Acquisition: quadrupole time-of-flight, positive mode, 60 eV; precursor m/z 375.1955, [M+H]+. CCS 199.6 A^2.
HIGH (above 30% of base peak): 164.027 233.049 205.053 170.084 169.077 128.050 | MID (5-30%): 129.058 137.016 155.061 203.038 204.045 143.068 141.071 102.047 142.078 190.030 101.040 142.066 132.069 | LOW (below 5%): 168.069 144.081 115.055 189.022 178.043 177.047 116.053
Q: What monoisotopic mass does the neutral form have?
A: 374.1873
Q: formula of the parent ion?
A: C20H28ClN4O+
Q: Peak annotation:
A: 233.049 C12H10ClN2O+; 205.053 C11H10ClN2+; 170.084 C11H10N2+
Q: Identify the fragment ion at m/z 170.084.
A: C11H10N2+
Q: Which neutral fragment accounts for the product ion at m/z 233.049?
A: C8H18N2
Q: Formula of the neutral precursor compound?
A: C20H27ClN4O
Q: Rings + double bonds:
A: 9
Q: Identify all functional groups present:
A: amide, tertiary amine, benzene ring, pyrrolidine, pyrazole, aryl chloride
Q: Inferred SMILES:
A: CCN(C)CC1CCN(C(=O)c2ccc(-n3nc(C)c(Cl)c3C)cc2)C1
